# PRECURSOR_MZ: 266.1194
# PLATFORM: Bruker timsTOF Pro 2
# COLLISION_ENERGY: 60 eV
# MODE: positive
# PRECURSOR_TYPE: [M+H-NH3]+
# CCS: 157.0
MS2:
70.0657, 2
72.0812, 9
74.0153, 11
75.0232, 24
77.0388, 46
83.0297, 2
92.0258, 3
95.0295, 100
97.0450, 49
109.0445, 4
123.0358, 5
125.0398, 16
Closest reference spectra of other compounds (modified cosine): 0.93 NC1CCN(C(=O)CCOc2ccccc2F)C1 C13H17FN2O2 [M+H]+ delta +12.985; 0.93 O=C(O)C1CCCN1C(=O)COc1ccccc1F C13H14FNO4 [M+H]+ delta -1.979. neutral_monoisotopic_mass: 282.1380. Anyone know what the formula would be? C14H19FN2O3. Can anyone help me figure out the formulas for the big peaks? 125.0398 C7H6FO+, 109.0445 C7H6F+, 97.0450 C6H6F+, 95.0295 C6H4F+, 77.0388 C6H5+, 75.0232 C6H3+, 74.0153 C6H2+, 72.0812 C4H10N+. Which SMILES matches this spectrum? CC(C)(CNC(=O)CCOc1ccccc1F)C(N)=O.
